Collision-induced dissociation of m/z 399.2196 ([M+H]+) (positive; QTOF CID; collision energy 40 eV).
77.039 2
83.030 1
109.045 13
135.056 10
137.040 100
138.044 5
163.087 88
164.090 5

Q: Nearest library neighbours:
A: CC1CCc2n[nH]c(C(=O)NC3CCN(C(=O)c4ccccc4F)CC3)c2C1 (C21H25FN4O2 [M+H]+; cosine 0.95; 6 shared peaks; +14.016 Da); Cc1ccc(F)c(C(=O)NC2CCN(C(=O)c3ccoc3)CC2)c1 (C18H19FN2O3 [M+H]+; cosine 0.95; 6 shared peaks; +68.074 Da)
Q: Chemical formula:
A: C22H27FN4O2
Q: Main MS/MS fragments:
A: 137.040 C8H6FO+; 135.056 C7H7N2O+; 109.045 C7H6F+
Q: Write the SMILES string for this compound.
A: CCn1nc(C(=O)N2CCC(N(C)C(=O)c3ccc(F)cc3C)C2)cc1C1CC1
